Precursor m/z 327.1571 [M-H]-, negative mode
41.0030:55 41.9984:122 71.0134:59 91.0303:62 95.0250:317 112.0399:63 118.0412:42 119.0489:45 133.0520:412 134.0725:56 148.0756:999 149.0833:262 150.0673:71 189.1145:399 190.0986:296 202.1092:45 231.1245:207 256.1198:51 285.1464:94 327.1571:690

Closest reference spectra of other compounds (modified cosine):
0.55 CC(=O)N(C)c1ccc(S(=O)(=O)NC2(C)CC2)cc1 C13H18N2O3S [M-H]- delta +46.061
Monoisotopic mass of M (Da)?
328.1648
Formula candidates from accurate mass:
C16H20N6O2 (-1.2 ppm), C11H23F3N6S (-4.0 ppm), C13H21FN6O3 (-4.7 ppm); 21 CHNOPSFCl formulas within 5 ppm
Chemical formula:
C16H20N6O2
What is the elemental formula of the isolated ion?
C16H19N6O2-
In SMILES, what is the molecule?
CC(=O)N1CC(C(=O)Nc2cc(C(C)C)nn2-c2ncccn2)C1
Instrument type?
Orbitrap ID-X, MSn scans merged into one pseudo-MS2
Collision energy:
merged NCE 20/30/40/60
